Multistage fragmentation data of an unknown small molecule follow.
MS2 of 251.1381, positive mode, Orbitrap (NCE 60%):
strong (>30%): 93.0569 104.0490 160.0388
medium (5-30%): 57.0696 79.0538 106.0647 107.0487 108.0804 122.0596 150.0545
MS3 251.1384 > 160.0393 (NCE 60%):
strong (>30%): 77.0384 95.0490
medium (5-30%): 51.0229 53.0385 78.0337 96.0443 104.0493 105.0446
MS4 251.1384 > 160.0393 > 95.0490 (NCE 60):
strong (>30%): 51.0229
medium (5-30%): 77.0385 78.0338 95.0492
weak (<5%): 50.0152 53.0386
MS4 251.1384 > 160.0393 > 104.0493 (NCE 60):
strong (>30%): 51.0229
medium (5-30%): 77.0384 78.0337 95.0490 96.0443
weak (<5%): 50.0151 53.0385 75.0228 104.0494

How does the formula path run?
C13H19N2O3+ -(C4H13NO)-> C9H6NO2+ -(C2O2)-> C7H6N+
- Precursor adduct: [M+H]+
- State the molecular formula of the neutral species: C13H18N2O3
- Propose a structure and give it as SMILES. O=C(O)c1ccc(C)c(NC(=O)NC(C)(C)C)c1
